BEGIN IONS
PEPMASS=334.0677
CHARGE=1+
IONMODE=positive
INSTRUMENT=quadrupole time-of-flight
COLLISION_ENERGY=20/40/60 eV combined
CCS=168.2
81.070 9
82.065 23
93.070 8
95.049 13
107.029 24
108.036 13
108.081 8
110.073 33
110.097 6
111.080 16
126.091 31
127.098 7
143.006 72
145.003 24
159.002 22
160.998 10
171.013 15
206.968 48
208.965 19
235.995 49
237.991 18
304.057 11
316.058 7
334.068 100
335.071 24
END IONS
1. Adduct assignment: [M+H]+
2. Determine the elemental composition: C14H17ClFNO3S
3. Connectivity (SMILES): Cc1cc(S(=O)(=O)N2CCC3(CCOC3)C2)c(Cl)cc1F
